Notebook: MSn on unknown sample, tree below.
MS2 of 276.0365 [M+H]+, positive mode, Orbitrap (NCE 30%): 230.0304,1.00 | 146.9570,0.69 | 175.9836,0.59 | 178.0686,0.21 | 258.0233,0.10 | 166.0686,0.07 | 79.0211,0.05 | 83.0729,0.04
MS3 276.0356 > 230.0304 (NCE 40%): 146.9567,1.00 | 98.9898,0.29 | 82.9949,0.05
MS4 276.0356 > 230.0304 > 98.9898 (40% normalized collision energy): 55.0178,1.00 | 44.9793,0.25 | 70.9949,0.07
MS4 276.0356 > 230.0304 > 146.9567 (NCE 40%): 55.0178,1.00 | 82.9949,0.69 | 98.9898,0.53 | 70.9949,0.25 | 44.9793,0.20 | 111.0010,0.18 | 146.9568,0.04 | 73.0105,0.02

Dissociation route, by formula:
C10H14NO4S2+ -(CH2O2)-> C9H12NO2S2+ -(C5H9N)-> C4H3O2S2+
Molecular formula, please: C10H13NO4S2. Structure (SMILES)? c1csc(S(=O)(=O)N2CCCC(C(=O)O)C2)c1.
